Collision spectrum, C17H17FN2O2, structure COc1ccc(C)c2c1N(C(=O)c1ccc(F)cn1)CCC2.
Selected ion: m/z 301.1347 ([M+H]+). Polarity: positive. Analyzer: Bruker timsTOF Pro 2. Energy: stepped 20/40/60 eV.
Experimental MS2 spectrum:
strong (>30%): 301.136 177.115 162.092 96.025
medium (5-30%): 176.107 147.068 146.061 145.065 144.081 124.020 117.070 76.019
weak (<5%): 286.112 161.084 134.097 115.055
CCS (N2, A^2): 164.3
